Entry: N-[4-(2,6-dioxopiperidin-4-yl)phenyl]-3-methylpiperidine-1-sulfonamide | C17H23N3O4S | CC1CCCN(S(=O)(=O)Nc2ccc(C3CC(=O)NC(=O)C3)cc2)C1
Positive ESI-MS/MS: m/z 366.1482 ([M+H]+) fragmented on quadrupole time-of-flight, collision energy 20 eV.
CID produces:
strong (>30%): 366.1486 [C17H24N3O4S+] 203.0822 [C11H11N2O2+] 302.1866 98.0965 [C6H12N+]
medium (5-30%): 162.0588 [C6H12NO2S+] 190.1469 160.0766 [C10H10NO+]
Collision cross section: 181.3
